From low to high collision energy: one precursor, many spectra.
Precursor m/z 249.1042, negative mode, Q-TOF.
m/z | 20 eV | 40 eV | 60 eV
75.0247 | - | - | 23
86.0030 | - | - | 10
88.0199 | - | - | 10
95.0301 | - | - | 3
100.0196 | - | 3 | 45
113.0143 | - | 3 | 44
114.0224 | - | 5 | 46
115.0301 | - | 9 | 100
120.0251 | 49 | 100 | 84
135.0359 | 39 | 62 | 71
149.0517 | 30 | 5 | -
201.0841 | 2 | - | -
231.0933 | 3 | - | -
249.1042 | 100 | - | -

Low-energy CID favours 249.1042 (C13H14FN2O2-), whereas high-energy CID favours 115.0301 (C7H3N2-).
- Anyone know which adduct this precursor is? [M-H]-
- Interpreted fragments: 149.0517 C8H6FN2-; 135.0359 C7H4FN2-; 120.0251 C7H3FN-; 115.0301 C7H3N2-; 114.0224 C7H2N2-; 113.0143 C7HN2-; 100.0196 C7H2N-
- Neutral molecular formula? C13H15FN2O2
- Molecular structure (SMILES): N#Cc1c(F)cccc1NCC1(O)CCOCC1
